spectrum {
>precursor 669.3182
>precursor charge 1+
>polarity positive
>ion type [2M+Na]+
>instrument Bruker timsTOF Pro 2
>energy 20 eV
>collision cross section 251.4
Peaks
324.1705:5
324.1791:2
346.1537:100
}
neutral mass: 323.1634
formula: C19H21N3O2
fragments: 346.1537 C19H21N3NaO2+
